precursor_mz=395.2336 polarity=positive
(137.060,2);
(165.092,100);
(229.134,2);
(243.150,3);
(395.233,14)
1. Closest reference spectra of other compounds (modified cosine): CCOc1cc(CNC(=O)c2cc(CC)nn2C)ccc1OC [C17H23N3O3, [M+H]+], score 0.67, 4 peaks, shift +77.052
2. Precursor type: [M+H]+
3. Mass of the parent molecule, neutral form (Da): 394.2256
4. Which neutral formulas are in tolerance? C24H30N2O3 (+1.7 ppm), C14H31FN8O2S (-2.9 ppm), C14H28F6N6 (-4.2 ppm), C13H30N8O6 (-6.4 ppm), C12H27F5N8O (+8.9 ppm); 54 CHNOPSFCl formulas within 10 ppm
5. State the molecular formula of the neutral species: C24H30N2O3
6. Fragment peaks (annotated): 243.150 C15H19N2O+, 165.092 C10H13O2+
7. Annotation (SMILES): COc1ccc(CN2CC(CCN3CCCC3=O)c3ccccc32)cc1OCC
8. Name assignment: 1-(2-{1-[(3-ethoxy-4-methoxyphenyl)methyl]-2,3-dihydro-1H-indol-3-yl}ethyl)pyrrolidin-2-one
9. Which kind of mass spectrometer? Bruker timsTOF Pro 2
10. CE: 20 eV
11. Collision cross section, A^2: 195.8
